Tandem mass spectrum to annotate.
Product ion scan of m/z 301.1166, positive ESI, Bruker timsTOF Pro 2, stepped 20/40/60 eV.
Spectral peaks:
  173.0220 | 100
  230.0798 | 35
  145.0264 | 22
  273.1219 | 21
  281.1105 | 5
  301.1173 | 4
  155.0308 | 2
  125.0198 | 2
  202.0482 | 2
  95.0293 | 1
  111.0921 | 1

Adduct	[M+H]+
Formula	C14H15F3N2O2
Groups	amide, lactam, benzene ring, aryl fluoride
Name	4-[3-(difluoromethyl)-2-fluorobenzoyl]-3-methyl-1,4-diazepan-2-one
Smiles	C1(=O)NCCCN(C(=O)c2cccc(C(F)F)c2F)C1C
